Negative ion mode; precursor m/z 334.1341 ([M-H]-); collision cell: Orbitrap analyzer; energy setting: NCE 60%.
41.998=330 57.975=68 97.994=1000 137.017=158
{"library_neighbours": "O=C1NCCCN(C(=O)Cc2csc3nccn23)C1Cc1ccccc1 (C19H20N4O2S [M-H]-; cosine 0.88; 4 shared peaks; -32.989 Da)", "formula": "C15H21N5O2S", "fragments": "137.017 C6H5N2S-; 41.998 CNO-", "diagnostic_ions": "41.998 = cyanate", "rdbe": "8", "smiles": "CNC(=O)CN1CCC(NC(=O)c2sc3nccn3c2C)CC1", "name": "3-methyl-N-{1-[(methylcarbamoyl)methyl]piperidin-4-yl}imidazo[2,1-b][1,3]thiazole-2-carboxamide"}
